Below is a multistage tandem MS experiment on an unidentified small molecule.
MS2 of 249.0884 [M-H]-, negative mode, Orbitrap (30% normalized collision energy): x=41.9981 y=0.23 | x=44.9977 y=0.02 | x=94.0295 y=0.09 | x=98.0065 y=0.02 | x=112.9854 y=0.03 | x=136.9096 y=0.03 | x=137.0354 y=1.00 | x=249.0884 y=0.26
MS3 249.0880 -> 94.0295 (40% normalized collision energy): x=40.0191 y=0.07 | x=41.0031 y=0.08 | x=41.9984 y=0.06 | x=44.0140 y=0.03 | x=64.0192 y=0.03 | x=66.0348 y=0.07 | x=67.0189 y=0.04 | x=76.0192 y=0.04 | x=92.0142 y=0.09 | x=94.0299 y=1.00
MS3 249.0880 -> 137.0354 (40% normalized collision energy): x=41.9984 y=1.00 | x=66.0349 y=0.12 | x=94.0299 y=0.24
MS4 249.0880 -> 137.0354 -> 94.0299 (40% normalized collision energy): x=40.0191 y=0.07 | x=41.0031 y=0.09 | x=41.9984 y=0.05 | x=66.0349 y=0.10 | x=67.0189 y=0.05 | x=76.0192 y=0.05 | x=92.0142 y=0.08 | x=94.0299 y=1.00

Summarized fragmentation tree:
C12H13N2O4- -(C7H9NO3)-> C5H4NO-
C12H13N2O4- -(C6H8O2)-> C6H5N2O2- -(CHNO)-> C5H4NO-
- Assigned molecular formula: C12H14N2O4
- Structure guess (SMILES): c1(C(=O)NCC2(C(=O)O)CCC2)cc[nH]c(=O)c1
